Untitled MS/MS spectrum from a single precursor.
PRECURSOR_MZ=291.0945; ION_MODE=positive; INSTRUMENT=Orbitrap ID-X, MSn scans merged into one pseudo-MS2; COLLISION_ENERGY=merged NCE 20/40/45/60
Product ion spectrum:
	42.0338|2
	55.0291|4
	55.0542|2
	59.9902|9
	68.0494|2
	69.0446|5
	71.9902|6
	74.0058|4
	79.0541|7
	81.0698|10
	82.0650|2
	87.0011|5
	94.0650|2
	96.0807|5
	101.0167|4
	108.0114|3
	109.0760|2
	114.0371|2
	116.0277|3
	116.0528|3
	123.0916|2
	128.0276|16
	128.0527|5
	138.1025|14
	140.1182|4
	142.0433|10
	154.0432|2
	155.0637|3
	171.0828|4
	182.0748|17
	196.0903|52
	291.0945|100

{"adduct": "[M+H]+", "neutral_mass": "290.0871", "precursor_ion": "C10H19N4O2S2+", "fragments": "196.0903 C9H14N3S+, 182.0748 C8H12N3S+, 128.0276 C4H6N3S+", "formula": "C10H18N4O2S2", "rdbe": "4", "groups": "sulfonamide, piperidine", "smiles": "Cc1nsc(N2CCCCC2CNS(C)(=O)=O)n1"}
